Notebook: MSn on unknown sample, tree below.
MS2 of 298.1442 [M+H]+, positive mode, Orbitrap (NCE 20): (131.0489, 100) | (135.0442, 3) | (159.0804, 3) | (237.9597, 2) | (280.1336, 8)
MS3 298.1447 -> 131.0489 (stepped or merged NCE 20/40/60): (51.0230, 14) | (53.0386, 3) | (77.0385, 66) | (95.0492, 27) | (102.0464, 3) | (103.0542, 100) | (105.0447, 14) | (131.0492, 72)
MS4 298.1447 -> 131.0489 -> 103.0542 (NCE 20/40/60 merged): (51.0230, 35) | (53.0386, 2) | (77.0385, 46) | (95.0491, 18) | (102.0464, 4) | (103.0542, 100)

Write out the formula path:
C18H20NO3+ -(C9H13NO2)-> C9H7O+ -(CO)-> C8H7+
Question: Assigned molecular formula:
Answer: C18H19NO3
Question: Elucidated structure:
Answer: COc1ccc(C(O)CNC(=O)C=Cc2ccccc2)cc1
Question: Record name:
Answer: (-)-aegeline
